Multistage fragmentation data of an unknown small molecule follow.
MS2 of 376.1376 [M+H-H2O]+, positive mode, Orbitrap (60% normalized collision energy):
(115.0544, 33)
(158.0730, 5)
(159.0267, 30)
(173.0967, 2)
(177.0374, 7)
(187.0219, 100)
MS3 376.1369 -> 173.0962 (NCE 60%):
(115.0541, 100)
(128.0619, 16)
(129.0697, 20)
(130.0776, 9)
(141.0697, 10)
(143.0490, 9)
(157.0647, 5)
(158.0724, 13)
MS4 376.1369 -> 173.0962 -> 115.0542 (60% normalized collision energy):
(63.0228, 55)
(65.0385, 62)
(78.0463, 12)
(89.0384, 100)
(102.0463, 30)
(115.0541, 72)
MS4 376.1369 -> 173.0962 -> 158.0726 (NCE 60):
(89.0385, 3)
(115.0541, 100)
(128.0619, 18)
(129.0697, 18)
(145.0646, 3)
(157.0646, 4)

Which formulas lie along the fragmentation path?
C23H22NO2S+ -(C11H9NOS)-> C12H13O+ -(C3H6O)-> C9H7+
C23H22NO2S+ -(C11H9NOS)-> C12H13O+ -(CH3)-> C11H10O+
Deduce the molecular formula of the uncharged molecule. C23H23NO3S. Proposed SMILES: COc1ccc2c(c1)CCCC2(O)CNC(=O)c1ccc(-c2ccsc2)cc1. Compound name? N-[(1-hydroxy-6-methoxy-1,2,3,4-tetrahydronaphthalen-1-yl)methyl]-4-(thiophen-3-yl)benzamide.
